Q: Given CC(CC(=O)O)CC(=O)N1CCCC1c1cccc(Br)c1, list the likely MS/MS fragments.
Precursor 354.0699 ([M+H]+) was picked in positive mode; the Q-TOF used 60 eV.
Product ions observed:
Dominant (> 30 %)	129.070 [C10H9+]	130.078 [C10H10+]	115.055 [C9H7+]
Intermediate (5–30 %)	128.062 [C10H8+]	127.054 [C10H7+]	168.966 [C7H6Br+]
Minor (≤ 5 %)	100.076 [C5H10NO+]	69.033 [C4H5O+]
